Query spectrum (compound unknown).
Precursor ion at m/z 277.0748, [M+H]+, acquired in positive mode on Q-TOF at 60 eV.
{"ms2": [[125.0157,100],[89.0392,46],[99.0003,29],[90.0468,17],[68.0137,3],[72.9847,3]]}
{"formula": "C14H13ClN2O2", "smiles": "O=C(NCc1ccc(Cl)cc1)c1conc1C1CC1"}
